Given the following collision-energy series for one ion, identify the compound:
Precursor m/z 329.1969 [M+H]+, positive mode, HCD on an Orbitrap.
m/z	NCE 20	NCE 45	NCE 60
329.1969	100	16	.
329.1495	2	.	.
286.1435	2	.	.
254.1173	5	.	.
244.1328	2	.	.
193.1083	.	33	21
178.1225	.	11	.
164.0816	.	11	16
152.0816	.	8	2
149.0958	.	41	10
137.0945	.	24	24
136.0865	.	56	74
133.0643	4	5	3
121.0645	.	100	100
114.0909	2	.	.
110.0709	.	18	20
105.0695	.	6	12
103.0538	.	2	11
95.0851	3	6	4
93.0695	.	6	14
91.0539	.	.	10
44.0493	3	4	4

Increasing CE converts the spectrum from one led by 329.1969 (C18H25N4O2+) to one led by 121.0645 (C8H9O+).
{"fragments": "193.1083 C9H13N4O+; 178.1225 C11H16NO+; 164.0816 C8H10N3O+; 149.0958 C10H13O+; 137.0945 C7H11N3+; 136.0865 C7H10N3+; 121.0645 C8H9O+; 110.0709 C5H8N3+", "formula": "C18H24N4O2", "smiles": "CCOc1ccccc1CCNC(=O)C1CCc2nc(C)nn2C1"}
